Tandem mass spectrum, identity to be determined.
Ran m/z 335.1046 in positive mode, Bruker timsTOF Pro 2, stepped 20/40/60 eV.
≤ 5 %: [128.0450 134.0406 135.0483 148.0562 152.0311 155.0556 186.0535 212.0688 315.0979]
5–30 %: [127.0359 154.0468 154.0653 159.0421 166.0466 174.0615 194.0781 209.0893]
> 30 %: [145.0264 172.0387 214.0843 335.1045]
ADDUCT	[M+H]+
FORMULA	C14H17F3N2O2S
SMILES	O=S(=O)(NC1CCN(c2ccccc2C(F)(F)F)C1)C1CC1
